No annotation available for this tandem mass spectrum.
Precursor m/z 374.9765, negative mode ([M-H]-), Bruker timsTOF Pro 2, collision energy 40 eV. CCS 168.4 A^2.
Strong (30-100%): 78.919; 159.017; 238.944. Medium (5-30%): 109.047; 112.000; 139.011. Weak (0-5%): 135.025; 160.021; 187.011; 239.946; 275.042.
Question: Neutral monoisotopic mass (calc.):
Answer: 375.9834
Question: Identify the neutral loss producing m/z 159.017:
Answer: C8H6BrFO
Question: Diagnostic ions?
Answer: 78.919 = bromide
Question: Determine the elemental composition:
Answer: C14H9BrF4N2O
Question: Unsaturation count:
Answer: 9
Question: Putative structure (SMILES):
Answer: O=C(Cc1ccccc1F)Nc1ncc(C(F)(F)F)cc1Br
